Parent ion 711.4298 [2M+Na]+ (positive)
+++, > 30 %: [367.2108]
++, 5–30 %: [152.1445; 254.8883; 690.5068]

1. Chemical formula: C19H28N4O2
2. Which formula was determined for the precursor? C38H56N8NaO4+
3. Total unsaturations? 8
4. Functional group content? amide; pyridine; pyrazole
5. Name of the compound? 1,4,6-trimethyl-5-[3-(3-methylazepan-1-yl)-3-oxopropyl]-1H,2H,3H-pyrazolo[3,4-b]pyridin-3-one
6. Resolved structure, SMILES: c12c(C)c(CCC(=O)N3CCCCC(C)C3)c(C)nc1n(C)[nH]c2=O
7. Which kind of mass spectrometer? Bruker timsTOF Pro 2
8. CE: 20 eV
9. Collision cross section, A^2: 270.2
